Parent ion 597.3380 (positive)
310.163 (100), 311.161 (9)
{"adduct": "[2M+Na]+", "formula": "C15H21N5O", "fragments": "310.163 C15H21N5NaO+", "instrument": "Bruker timsTOF Pro 2", "collision_energy": "20 eV", "ccs": "238.4"}
